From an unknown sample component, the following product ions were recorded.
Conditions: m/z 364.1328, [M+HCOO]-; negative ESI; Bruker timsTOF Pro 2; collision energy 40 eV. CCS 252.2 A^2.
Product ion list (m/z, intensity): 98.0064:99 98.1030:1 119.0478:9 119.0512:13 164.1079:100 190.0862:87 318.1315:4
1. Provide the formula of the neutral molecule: C16H21N3O2S
2. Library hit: 1-[4-(4-hydroxyphenyl)butan-2-yl]-3-[(4-methyl-1,3-thiazol-2-yl)methyl]urea
3. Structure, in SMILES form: c1(CCC(C)NC(=O)NCc2nc(C)cs2)ccc(O)cc1
